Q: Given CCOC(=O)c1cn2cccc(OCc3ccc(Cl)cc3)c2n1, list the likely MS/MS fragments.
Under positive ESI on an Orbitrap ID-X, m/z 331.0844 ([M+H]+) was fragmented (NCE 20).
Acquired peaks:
m=331.0841 h=1.00
m=125.0151 h=0.74
m=303.0531 h=0.23
m=206.0685 h=0.17
m=295.1078 h=0.14
m=269.0921 h=0.13
